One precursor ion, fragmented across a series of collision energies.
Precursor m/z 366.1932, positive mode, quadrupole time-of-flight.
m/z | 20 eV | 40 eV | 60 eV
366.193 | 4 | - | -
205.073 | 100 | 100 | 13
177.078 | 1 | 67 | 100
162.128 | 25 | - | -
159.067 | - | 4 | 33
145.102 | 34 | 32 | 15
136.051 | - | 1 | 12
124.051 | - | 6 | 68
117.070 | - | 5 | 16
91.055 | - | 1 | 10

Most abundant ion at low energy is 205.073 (C9H9N4O2+); at high energy it is 177.078 (C8H9N4O+).
adduct	[M+H]+
fragments	205.073 C9H9N4O2+, 177.078 C8H9N4O+, 162.128 C11H16N+, 159.067 C8H7N4+, 145.102 C11H13+, 117.070 C9H9+
formula	C20H23N5O2
smiles	Cn1ncc2c(=O)[nH]c(CCC(=O)NCC3CCCc4ccccc43)nc21
